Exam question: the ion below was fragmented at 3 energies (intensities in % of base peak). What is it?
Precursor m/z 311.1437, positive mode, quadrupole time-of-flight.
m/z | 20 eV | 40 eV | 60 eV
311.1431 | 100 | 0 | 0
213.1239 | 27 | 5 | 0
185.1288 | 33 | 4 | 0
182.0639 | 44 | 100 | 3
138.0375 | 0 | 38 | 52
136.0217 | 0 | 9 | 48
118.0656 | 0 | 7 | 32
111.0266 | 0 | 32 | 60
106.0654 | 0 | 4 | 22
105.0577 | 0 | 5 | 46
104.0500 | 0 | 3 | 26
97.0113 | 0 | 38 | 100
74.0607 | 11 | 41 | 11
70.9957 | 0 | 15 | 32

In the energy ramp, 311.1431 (C15H23N2O3S+) starts as the base peak and 97.0113 (C5H5S+) ends as it.
ADDUCT	[M+H]+
FORMULA	C15H22N2O3S
SMILES	O=C(CN1CCOC(c2cccs2)C1)NCC1CCCO1
NAME	N-[(oxolan-2-yl)methyl]-2-[2-(thiophen-2-yl)morpholin-4-yl]acetamide
